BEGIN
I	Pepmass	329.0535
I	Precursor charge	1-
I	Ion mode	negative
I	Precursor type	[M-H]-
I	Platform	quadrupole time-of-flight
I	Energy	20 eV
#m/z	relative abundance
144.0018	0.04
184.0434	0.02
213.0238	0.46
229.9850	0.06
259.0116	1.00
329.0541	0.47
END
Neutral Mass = 330.0605
Precursor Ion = C14H15ClFN2O2S-
Fragments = 259.0116 C10H9ClFN2OS-; 229.9850 C9H6ClFNOS-; 213.0238 C9H7ClFN2O-; 144.0018 C6H4ClFN-
Formula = C14H16ClFN2O2S
Rdbe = 7
Groups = amide, thioether, benzene ring, aryl fluoride, aryl chloride
Smiles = CCCC(=O)N1CSCC1C(=O)Nc1cc(F)ccc1Cl
Name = 3-butanoyl-N-(2-chloro-5-fluorophenyl)-1,3-thiazolidine-4-carboxamide
